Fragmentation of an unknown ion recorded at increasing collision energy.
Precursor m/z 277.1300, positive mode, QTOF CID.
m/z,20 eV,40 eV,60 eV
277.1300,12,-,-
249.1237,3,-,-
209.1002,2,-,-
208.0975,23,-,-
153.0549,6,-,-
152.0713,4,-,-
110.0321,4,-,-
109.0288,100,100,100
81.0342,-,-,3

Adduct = [M+H]+
Fragments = 208.0975 C11H14NO3+; 109.0288 C6H5O2+
Formula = C13H16N4O3
Smiles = Cc1cocc1C(=O)N1CCOC(Cn2ccnn2)C1
